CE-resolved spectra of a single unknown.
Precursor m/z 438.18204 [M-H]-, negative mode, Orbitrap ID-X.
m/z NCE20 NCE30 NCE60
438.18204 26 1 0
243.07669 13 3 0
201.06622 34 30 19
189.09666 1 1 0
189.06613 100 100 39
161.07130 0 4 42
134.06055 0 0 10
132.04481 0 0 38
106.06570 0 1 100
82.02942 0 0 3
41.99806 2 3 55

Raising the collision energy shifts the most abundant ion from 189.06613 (C10H9N2O2-) to 106.06570 (C7H8N-).
fragments	243.07669 C13H11N2O3-, 201.06622 C11H9N2O2-, 189.06613 C10H9N2O2-, 161.07130 C9H9N2O-, 132.04481 C8H6NO-, 106.06570 C7H8N-, 41.99806 CNO-
formula	C27H25N3O3
smiles	Cc1cccc(N2C(=O)NC(CCC(=O)N3Cc4ccccc4-c4ccccc4C3)C2=O)c1
